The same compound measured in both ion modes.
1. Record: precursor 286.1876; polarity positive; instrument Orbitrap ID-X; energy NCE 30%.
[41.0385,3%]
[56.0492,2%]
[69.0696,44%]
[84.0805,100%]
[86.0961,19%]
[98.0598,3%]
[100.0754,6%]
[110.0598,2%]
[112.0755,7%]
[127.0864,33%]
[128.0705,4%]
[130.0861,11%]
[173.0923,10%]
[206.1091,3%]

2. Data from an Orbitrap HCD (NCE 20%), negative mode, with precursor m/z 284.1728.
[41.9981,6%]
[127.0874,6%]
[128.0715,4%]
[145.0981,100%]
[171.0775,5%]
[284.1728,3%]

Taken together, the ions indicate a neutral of 285.1803 from 286.1876 as [M+H]+; 285.1801 from 284.1728 as [M-H]-.
FORMULA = C12H23N5O3
FRAGMENTS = from the [M-H]- precursor, 171.0775 C7H11N2O3-, 145.0981 C6H13N2O2-, 128.0715 C6H10NO2-, 127.0874 C6H11N2O-, 41.9981 CNO-
SMILES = CC1(CCCNC(=O)NCCCCC(N)C(=O)O)N=N1
NAME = DiZPK
